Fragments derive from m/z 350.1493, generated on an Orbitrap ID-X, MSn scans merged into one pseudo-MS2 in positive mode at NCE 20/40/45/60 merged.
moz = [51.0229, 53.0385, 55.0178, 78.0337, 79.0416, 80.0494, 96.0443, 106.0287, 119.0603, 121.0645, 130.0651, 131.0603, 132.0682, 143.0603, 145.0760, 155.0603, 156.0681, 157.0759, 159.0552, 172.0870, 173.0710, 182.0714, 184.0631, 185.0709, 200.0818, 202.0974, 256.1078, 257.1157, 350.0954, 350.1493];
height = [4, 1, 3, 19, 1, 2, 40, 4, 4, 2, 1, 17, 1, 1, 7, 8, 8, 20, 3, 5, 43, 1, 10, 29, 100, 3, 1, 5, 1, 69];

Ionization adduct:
[M+H]+
Possible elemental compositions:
C16H23F3NO2P (+0.5 ppm), C11H25ClFN3O6 (+1.2 ppm), C20H19N3O3 (-1.8 ppm), C12H21ClFN7O2 (-2.6 ppm), C20H22ClF2N (+3.3 ppm); 30 CHNOPSFCl formulas within 5 ppm
What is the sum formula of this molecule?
C20H19N3O3
MS2 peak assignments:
200.0818 C11H10N3O+; 185.0709 C11H9N2O+; 184.0631 C11H8N2O+; 173.0710 C10H9N2O+; 157.0759 C10H9N2+; 131.0603 C8H7N2+; 96.0443 C5H6NO+; 78.0337 C5H4N+
What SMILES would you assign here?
CC(Oc1ccccc1)C(=O)N1CCc2nc3ccccn3c(=O)c2C1
